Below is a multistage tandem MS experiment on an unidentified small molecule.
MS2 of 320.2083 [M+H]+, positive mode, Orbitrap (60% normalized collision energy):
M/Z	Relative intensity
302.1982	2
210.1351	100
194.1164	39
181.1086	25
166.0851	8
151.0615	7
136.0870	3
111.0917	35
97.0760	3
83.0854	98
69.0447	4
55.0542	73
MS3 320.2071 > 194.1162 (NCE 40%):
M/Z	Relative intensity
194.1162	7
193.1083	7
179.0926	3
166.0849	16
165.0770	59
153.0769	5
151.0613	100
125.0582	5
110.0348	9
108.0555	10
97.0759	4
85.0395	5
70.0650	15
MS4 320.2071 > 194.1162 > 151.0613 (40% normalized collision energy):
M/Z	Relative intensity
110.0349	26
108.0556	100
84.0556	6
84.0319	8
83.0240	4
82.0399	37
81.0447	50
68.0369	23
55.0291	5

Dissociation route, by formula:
C16H26N5O2+ -(C7H12NO)-> C9H14N4O+ -(C3H7)-> C6H7N4O+
Formula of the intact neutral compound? C16H25N5O2. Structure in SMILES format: COc1nc(CNC(=O)C2CCCCC2)nc(N2CCCC2)n1.
